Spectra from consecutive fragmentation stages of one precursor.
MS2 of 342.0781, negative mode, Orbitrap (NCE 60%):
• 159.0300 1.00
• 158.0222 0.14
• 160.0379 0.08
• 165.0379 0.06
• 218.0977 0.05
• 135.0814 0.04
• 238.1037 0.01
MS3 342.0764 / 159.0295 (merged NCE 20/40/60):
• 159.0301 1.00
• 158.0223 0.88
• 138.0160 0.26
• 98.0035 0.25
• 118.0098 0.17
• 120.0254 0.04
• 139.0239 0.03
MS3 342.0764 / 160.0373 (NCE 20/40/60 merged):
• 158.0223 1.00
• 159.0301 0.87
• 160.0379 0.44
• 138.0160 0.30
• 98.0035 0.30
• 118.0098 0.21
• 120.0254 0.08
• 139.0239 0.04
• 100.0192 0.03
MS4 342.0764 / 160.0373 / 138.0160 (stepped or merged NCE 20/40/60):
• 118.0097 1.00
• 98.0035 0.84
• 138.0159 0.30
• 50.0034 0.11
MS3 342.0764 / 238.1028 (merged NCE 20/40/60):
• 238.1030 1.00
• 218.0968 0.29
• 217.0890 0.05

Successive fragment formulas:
C16H15F3NO2S-, minus C9H10O2S gives C7H5F3N-, minus FH3 gives C7H2F2N-
ADDUCT: [M-H]-
FORMULA: C16H16F3NO2S
CLASS: Benzenoids > Benzene and substituted derivatives > Sulfanilides
SMILES: Cc1cc(C)c(S(=O)(=O)Nc2cccc(C(F)(F)F)c2)c(C)c1
NAME: m-3M3FBS
